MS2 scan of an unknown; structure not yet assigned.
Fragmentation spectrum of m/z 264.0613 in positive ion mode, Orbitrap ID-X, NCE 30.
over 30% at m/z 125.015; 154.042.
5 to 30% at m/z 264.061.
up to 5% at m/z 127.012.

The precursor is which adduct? [M+H]+
Formula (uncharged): C14H14ClNS
What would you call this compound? ticlopidine
What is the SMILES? Clc1ccccc1CN1CCc2sccc2C1
